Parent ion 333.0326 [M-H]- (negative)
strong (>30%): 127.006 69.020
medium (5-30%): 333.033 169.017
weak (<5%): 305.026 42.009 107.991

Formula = C13H11ClN6OS
Rdbe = 11
Smiles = O=C(CC(c1ccsc1)n1cnnn1)Nc1ccc(Cl)cn1
Instrument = Orbitrap ID-X
Collision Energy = merged NCE 15/20/60
